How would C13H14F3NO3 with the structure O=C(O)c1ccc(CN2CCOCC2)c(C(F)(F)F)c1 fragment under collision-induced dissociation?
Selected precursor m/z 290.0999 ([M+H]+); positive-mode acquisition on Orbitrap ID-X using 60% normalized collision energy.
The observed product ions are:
high [above 30% of base peak]: [175.037 [C8H6F3O+], 203.032 [C9H6F3O2+]]
mid [5-30%]: [58.065 [C3H8N+], 86.060 [C4H8NO+], 127.035 [C7H5F2+], 185.041 [C9H7F2O2+]]
low [below 5%]: [56.049 [C3H6N+], 57.057 [C3H7N+], 116.049 [C8H6N+], 125.039, 153.035 [C8H6FO2+], 157.046 [C8H7F2O+], 180.046 [C9H7FNO2+], 181.030]
